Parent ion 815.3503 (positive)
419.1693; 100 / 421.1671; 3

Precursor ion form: [2M+Na]+
Exact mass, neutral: 396.1798
What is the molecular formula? C21H24N4O4
Instrument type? Bruker timsTOF Pro 2
Collision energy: 60 eV
CCS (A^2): 282.1
